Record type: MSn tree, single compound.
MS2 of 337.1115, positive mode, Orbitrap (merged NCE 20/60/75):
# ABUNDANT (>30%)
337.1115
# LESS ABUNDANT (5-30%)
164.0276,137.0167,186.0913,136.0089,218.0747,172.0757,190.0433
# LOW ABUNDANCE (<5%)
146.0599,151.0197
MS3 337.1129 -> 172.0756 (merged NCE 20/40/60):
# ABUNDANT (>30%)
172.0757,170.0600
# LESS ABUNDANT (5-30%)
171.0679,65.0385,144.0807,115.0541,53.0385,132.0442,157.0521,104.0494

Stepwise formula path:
C18H17N4OS+ -(C7H7N3S)-> C11H10NO+
{"adduct": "[M+H]+", "formula": "C18H16N4OS", "smiles": "c1ccc2oc(C3CCCN(c4nc5cnccc5s4)C3)nc2c1"}
